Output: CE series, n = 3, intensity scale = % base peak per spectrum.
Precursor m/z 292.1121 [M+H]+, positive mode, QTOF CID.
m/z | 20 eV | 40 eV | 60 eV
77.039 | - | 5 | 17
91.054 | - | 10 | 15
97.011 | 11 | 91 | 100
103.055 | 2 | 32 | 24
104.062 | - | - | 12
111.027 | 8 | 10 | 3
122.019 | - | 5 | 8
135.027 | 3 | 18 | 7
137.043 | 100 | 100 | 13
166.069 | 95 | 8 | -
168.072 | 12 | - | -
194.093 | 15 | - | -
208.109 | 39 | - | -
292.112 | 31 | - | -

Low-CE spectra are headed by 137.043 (C8H9S+); high-CE spectra are headed by 97.011 (C5H5S+).
- Which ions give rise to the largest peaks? 208.109 C10H14N3O2+, 194.093 C9H12N3O2+, 168.072 C8H12N2S+, 166.069 C9H12NS+, 137.043 C8H9S+, 135.027 C8H7S+, 97.011 C5H5S+
- Formula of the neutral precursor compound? C14H17N3O2S
- What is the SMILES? Cc1cc(NC(=O)CN2CCCC2c2cccs2)on1
